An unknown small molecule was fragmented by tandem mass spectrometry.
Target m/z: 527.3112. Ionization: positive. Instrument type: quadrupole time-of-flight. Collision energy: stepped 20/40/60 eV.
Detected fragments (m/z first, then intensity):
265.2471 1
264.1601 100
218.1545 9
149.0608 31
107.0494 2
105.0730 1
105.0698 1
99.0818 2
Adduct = [2M+H]+
Formula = C15H21NO3
Smiles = CC(C)(C)CC(=O)NCc1ccc(CC(=O)O)cc1
